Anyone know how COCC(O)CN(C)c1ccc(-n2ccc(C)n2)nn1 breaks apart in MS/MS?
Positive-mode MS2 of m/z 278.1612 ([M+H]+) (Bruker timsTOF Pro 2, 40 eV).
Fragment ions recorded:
# mass | RelativeIntensity | ion
93.045 | 29 | C5H5N2+
95.060 | 10 | 
119.061 | 13 | 
120.056 | 10 | C6H6N3+
134.073 | 11 | C7H8N3+
146.072 | 14 | C8H8N3+
161.084 | 13 | C8H9N4+
174.097 | 18 | 
175.098 | 21 | 
190.109 | 11 | C9H12N5+
202.109 | 100 | C10H12N5+
212.093 | 12 | C11H10N5+
214.109 | 39 | C11H12N5+
228.124 | 25 | C12H14N5+
246.135 | 21 | C12H16N5O+
260.151 | 9 | C13H18N5O+
CCS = 164.4
